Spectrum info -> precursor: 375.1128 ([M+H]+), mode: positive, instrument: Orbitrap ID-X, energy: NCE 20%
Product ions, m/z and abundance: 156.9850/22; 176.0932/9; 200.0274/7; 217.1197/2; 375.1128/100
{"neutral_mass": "374.1058", "fragments": "200.0274 C9H8ClFNO+, 176.0932 C8H10N5+, 156.9850 C7H3ClFO+", "formula": "C17H16ClFN6O", "rdbe": "12", "groups": "amide; benzene ring; piperazine; imidazole; pyrimidine; aryl fluoride; aryl chloride", "smiles": "Cn1cnc2c(N3CCN(C(=O)c4ccc(Cl)cc4F)CC3)ncnc21"}
